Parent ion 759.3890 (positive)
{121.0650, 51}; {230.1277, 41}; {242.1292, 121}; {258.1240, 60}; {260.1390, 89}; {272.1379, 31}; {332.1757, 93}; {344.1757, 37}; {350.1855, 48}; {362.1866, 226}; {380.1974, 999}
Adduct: [2M+H]+
Neutral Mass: 379.1896
Formula: C22H25N3O3
Fragments: 380.1974 C22H26N3O3+; 362.1866 C22H24N3O2+; 350.1855 C21H24N3O2+; 332.1757 C21H22N3O+; 260.1390 C14H18N3O2+; 258.1240 C14H16N3O2+; 242.1292 C14H16N3O+; 121.0650 C8H9O+
Groups: alcohol; benzene ring
Smiles: CCn1c(C2OCCC2c2ccccc2)nn(Cc2ccc(CO)cc2)c1=O
Instrument: Bruker timsTOF Pro 2
Collision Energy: 20/40/60 eV combined
Ccs: 269.6
